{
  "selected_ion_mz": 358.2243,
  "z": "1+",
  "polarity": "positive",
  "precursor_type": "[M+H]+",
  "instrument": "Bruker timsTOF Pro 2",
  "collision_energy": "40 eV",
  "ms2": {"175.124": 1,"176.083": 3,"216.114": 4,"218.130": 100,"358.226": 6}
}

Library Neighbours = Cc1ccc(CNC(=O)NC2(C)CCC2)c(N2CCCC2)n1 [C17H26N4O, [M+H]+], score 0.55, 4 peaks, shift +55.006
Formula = C19H27N5O2
Fragments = 218.130 C12H16N3O+; 216.114 C12H14N3O+; 176.083 C9H10N3O+
Smiles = N1CC2(CCN(C(=O)NCc3cc(C)nc(N4CCCC4)c3)C2)CC1=O
